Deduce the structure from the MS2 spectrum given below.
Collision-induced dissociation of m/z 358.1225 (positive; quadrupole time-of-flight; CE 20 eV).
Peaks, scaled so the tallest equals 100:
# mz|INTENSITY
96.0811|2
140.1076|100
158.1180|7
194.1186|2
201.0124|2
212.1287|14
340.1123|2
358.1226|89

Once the [M+H]+ adduct is accounted for, M = 358.1225 - 1.0073 = 357.1152 Da.
Formula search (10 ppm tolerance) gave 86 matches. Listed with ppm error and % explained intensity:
C12H18F3N3O6 +1.3 ppm, 100%
C18H19N3O3S +1.4 ppm, 100%
C17H21ClFNO4 +2.5 ppm, 100%
C16H21FNO5P +3.0 ppm, 100%
C17H21ClFNO4 and C12H18F3N3O6 tie on the fragments. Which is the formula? C17H21ClFNO4 (+2.5 ppm, RDBE 7).
Can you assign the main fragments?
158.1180 C8H16NO2+, loss of C9H6ClFO2
140.1076 C8H14NO+, loss of C9H8ClFO3
Fragment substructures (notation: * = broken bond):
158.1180 *N1CCCC(CCC(=O)O)C1
The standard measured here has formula C17H21ClFNO4 and structure O=C(O)CCC1CCCN(C(=O)CCOc2ccc(F)cc2Cl)C1.
